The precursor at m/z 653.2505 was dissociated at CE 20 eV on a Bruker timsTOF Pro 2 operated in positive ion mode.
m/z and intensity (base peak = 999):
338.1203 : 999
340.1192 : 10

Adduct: [2M+Na]+
Formula: C15H22FNO3S
Rdbe: 5
